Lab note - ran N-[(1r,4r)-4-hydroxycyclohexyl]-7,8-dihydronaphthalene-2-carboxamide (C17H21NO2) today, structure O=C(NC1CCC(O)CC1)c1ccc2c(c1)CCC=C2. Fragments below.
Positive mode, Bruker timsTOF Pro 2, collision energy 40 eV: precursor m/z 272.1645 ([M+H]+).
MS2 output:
m/z 79.054 0.091, 81.070 0.188, 91.055 0.242, 128.062 0.066, 129.071 0.158, 131.086 1.000, 157.066 0.358, 174.092 0.112.
Ion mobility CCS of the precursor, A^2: 171.0
